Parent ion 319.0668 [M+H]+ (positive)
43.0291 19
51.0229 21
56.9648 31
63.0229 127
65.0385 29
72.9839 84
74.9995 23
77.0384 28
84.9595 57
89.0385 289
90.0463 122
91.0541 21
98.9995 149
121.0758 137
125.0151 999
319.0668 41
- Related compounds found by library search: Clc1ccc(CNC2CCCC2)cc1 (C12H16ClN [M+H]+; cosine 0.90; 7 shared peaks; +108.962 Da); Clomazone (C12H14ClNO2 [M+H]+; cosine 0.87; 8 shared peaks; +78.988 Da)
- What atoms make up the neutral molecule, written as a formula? C16H15ClN2OS
- Elemental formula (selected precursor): C16H16ClN2OS+
- Major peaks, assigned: 125.0151 C7H6Cl+, 121.0758 C7H9N2+, 90.0463 C7H6+, 89.0385 C7H5+
- Structure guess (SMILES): O=C(CSCc1ccc(Cl)cc1)NN=Cc1ccccc1
- Which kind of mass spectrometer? Orbitrap ID-X, MSn scans merged into one pseudo-MS2
- CE: stepped or merged NCE 20/30/40/60
